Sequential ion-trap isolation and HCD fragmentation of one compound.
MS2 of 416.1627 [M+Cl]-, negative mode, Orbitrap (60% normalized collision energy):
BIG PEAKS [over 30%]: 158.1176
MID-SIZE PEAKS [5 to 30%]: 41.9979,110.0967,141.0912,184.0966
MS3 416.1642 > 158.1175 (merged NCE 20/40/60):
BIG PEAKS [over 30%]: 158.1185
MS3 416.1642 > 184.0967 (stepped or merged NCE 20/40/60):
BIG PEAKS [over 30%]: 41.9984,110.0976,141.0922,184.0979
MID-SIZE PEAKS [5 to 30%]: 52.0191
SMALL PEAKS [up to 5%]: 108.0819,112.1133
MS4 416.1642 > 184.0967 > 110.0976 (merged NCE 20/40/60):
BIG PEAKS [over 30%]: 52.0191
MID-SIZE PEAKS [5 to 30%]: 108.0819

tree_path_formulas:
C23H27ClNO4- -(C15H11ClO2)-> C8H16NO2-
C23H27ClNO4- -(C14H13ClO)-> C9H14NO3- -(C2H2O3)-> C7H12N-
Question: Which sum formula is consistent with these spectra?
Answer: C23H27NO4
Question: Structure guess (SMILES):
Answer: CCCCCCC(NC(=O)OCC1c2ccccc2-c2ccccc21)C(=O)O
